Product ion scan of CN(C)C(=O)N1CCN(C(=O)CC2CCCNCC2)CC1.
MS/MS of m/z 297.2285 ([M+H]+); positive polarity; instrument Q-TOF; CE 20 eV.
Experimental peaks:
tall | 140.1076 [C8H14NO+]	158.1295 [C7H16N3O+]	297.2293 [C15H29N4O2+]
medium | 113.0715 [C5H9N2O+]
short | 96.0813 [C6H10N+]	280.2027 [C15H26N3O2+]
